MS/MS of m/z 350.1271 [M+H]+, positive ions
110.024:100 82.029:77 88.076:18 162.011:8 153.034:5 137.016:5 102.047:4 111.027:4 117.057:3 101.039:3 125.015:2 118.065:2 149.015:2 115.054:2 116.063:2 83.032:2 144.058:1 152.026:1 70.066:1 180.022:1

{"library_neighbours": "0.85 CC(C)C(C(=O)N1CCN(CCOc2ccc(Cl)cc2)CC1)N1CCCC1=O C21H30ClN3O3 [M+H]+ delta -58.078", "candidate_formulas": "C17H20ClN3O3 (+1.4 ppm), C16H20N3O4P (+2.0 ppm), C15H16FN5O4 (+3.4 ppm), C9H21ClFN5O6 (+9.7 ppm); 80 CHNOPSFCl formulas within 10 ppm", "formula": "C17H20ClN3O3", "diagnostic_ions": "125.015 = chlorobenzyl", "groups": "amide; tertiary amine; benzene ring; morpholine; aryl chloride", "smiles": "Cc1cc(C(=O)NCC(c2cccc(Cl)c2)N2CCOCC2)on1", "instrument": "Bruker timsTOF Pro 2", "collision_energy": "60 eV", "ccs": "183.8"}
